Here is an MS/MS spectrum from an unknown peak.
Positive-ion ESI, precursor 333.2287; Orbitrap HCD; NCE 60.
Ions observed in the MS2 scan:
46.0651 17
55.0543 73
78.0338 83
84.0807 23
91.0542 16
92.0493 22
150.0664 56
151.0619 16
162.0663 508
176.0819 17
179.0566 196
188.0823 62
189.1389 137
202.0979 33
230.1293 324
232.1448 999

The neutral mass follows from [M+H]+ as 333.2287 - 1.0073 = 332.2214 Da.
How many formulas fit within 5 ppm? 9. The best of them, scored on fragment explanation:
C18H28N4O2 +0.6 ppm, 100%
C11H28N10S -1.5 ppm, 17%
C18H36OS2 +2.0 ppm, 10%
C15H29FN4O3 -2.8 ppm, 4%
C13H29ClN8 +3.2 ppm, 82%
Top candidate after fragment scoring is C18H28N4O2 at +0.6 ppm with RDBE 7.
Main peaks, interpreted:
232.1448 C13H18N3O+, loss of C5H11NO
230.1293 C13H16N3O+, loss of C5H13NO
189.1389 C12H17N2+, loss of C6H12N2O2
162.0663 C8H8N3O+, loss of C10H21NO
78.0338 C5H4N+, loss of C13H25N3O2
Proposed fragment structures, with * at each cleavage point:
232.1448 *C(=O)NCc1ccc(N2CCC(C)CC2)nc1
230.1293 *C(=O)NCc1ccc(N2CCC(C)CC2)nc1
189.1389 *Cc1ccc(N2CCC(C)CC2)nc1
78.0338 *c1ccc(*)nc1
Formula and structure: C18H28N4O2; CC1CCN(c2ccc(CNC(=O)N3CCC(O)CC3)cn2)CC1
